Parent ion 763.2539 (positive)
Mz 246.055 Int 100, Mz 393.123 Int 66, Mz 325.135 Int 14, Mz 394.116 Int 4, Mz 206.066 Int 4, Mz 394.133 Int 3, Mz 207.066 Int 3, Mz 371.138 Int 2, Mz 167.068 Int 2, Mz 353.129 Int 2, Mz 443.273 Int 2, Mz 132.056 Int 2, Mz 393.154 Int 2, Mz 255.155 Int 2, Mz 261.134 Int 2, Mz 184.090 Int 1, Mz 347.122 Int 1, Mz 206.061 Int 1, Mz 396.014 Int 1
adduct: [2M+Na]+
neutral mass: 370.1329
formula: C20H19FN2O4
fragments: 325.135 C19H18FN2O2+
smiles: O=C(NC(Cc1ccccc1)C(=O)O)c1cc(N2CCCC2=O)ccc1F
name: 2-{[2-fluoro-5-(2-oxopyrrolidin-1-yl)phenyl]formamido}-3-phenylpropanoic acid
instrument: Bruker timsTOF Pro 2
collision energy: 60 eV
ccs: 271.4
